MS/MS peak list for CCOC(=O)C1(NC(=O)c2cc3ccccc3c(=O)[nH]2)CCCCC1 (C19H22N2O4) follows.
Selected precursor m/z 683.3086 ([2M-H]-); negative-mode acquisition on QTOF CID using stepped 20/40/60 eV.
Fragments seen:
Large [over 30%] | 341.151 [C19H21N2O4-]
Medium [5 to 30%] | 144.046 [C9H6NO-] 295.110 [C17H15N2O3-]
Small [up to 5%] | 267.112 [C16H15N2O2-]
